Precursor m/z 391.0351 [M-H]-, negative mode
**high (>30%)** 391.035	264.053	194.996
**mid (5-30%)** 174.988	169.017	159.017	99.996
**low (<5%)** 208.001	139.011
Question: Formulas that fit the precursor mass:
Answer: C15H13Cl2F3N4O (+1.3 ppm), C15H9F5N2O5 (-2.0 ppm), C12H19Cl2F5O2S (+5.3 ppm), C11H13F4N2O7P (+7.0 ppm); 234 CHNOPSFCl formulas within 10 ppm
Question: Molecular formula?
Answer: C15H13Cl2F3N4O
Question: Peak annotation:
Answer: 264.053 C10H10ClF3N3-, 169.017 C7H6ClN2O-, 159.017 C6H2F3N2-
Question: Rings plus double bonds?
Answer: 9
Question: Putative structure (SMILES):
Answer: O=C(c1cc(Cl)c[nH]1)N1CCN(c2ncc(C(F)(F)F)cc2Cl)CC1
Question: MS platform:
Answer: Bruker timsTOF Pro 2
Question: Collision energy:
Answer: 20/40/60 eV combined
Question: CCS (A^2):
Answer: 189.1
